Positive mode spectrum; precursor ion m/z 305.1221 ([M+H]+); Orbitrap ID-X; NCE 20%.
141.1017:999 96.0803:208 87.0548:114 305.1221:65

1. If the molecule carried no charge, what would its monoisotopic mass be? 304.1147
2. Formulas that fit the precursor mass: C12H15F3N4O2 (+0.4 ppm), C12H23F3OS2 (+1.9 ppm), C11H22F2O5S (-2.6 ppm), C15H17FN4S (-3.2 ppm), C9H17ClN8O2 (-4.9 ppm); 22 CHNOPSFCl formulas within 5 ppm
3. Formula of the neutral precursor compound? C12H15F3N4O2
4. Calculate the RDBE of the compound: 6
5. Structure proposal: c1cnc(OC2CCN(CC(N)=O)CC2)nc1C(F)(F)F
